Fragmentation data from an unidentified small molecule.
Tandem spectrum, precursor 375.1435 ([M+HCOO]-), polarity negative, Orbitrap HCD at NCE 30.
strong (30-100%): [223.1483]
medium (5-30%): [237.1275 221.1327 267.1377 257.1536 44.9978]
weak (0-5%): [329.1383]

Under [M+HCOO]-, neutral M equals 375.1435 - 44.9982 = 330.1453 Da.
formula_candidates=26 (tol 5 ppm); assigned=C19H22O5; error=-4.3 ppm; rdbe=9
Peak-by-peak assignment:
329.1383 C19H21O5-, loss of formic acid from the adduct (CH2O2)
267.1377 C18H19O2-, loss of C2H4O5
257.1536 C17H21O2-, loss of C3H2O5
237.1275 C17H17O-, loss of C3H6O6
223.1483 C17H19-, loss of C3H4O7
221.1327 C17H17-, loss of C3H6O7
44.9978 CHO2-, loss of C19H22O5
Observed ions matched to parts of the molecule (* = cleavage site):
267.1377 *C1C2C(=CC3OC(=O)C2(C)C3*)C2CCC3CC21CC3=C
Natural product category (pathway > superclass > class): Terpenoids; Diterpenoids; Gibberellins
Name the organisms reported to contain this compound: Spinacia oleracea
So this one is 13-Deoxy-Isogibberellic acid, C19H22O5, with SMILES C=C1CC23CC1CCC2C1=CC2OC(=O)C(C)(C2O)C1C3C(=O)O.
